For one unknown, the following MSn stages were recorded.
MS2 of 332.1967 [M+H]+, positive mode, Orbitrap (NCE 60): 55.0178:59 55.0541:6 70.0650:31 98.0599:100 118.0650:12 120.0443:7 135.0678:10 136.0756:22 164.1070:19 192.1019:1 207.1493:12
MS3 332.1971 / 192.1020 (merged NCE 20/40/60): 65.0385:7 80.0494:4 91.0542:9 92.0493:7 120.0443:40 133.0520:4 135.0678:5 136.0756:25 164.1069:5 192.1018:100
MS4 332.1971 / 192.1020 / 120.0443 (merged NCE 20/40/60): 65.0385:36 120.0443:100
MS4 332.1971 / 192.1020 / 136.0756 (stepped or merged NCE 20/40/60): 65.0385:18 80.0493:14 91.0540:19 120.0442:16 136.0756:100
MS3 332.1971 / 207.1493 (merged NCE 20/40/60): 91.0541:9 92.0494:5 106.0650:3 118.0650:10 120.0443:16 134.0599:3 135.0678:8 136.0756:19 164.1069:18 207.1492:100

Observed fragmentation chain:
C18H26N3O3+, minus C6H7NO2 gives C12H19N2O+
formula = C18H25N3O3
smiles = CCOc1ccccc1N1CCN(C(=O)C2CCCC(=O)N2)CC1
